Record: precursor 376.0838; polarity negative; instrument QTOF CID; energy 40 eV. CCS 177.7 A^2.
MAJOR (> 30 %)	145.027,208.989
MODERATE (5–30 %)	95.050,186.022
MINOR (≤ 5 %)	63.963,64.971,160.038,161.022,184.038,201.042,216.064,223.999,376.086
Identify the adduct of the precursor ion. [M-H]-. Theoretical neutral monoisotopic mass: 377.0909. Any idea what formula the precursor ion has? C16H17F3NO4S-. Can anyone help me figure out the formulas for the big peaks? 208.989 C7H4F3O2S-, 186.022 C7H8NO3S-, 145.027 C7H4F3-, 95.050 C6H7O-. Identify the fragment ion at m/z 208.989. C7H4F3O2S-. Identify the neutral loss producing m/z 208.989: C9H13NO2. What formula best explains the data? C16H18F3NO4S. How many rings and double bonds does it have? 7. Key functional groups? methoxy, sulfonamide, benzene ring, furan, trifluoromethyl. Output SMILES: CCc1ccc(C(COC)NS(=O)(=O)c2ccccc2C(F)(F)F)o1.
